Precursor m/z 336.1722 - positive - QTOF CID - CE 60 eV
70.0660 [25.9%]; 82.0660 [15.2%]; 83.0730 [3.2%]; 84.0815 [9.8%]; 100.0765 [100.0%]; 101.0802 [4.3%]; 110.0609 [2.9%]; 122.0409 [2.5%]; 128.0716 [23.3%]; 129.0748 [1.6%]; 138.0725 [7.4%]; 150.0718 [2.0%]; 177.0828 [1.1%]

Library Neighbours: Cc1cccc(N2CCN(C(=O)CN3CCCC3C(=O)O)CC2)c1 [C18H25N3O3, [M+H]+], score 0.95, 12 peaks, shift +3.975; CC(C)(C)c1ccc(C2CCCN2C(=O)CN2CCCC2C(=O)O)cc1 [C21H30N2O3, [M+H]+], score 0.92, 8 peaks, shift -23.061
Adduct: [M+H]+
Formula: C17H22FN3O3
Rdbe: 8
Smiles: O=C(O)C1CCCN1CC(=O)N1CCN(c2ccccc2F)CC1
